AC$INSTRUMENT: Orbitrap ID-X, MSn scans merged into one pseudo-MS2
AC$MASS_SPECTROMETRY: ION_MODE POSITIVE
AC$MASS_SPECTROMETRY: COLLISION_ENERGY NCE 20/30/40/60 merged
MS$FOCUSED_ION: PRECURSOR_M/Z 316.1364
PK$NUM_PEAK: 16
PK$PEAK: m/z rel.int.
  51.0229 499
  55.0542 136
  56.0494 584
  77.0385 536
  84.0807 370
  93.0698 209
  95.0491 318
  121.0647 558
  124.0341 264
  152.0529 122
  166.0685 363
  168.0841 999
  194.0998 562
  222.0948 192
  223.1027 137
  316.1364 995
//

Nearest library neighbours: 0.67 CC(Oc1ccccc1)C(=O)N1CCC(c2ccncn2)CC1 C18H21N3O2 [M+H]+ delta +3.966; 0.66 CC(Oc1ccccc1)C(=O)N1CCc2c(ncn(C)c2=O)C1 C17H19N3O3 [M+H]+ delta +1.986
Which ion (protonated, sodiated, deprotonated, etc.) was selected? [M+H]+
Calculate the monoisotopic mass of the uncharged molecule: 315.1293
What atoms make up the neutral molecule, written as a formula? C18H21NO2S
Major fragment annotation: 194.0998 C11H16NS+; 168.0841 C9H14NS+; 56.0494 C3H6N+
Which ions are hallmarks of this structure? 84.0807 = tetrahydropyridinium (piperidine type), 77.0385 = phenyl
Substructure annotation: amide; benzene ring; piperidine; thiophene
Identify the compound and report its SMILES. CC(Oc1ccccc1)C(=O)N1CCC(c2ccsc2)CC1
